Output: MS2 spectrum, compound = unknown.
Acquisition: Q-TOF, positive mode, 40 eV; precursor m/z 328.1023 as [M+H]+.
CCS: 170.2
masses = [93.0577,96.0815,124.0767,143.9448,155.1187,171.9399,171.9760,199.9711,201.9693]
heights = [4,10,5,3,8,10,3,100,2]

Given [M+H]+, one obtains M = 328.1023 - 1.0073 = 327.0950 Da.
Elemental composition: C14H22BrN3O, +1.2 ppm, RDBE 5.
Assign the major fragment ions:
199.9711 C7H7BrNO+, loss of C7H16N2
171.9399 C5H3BrNO+, loss of C9H20N2
155.1187 C8H15N2O+, loss of C6H8BrN
124.0767 C7H10NO+, loss of C7H13BrN2
96.0815 C6H10N+, loss of C8H13BrN2O
Fragment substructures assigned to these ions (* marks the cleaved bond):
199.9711 *C(=O)c1cc(Br)cn1CC
171.9399 *C(=O)c1cc(Br)cn1*
155.1187 *C(=O)N1CCCC(CNC)C1
124.0767 *CC1CCCN(C(*)=O)C1
Answer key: {[1-(4-bromo-1-ethyl-1H-pyrrole-2-carbonyl)piperidin-3-yl]methyl}(methyl)amine (C14H22BrN3O); SMILES CCn1cc(Br)cc1C(=O)N1CCCC(CNC)C1
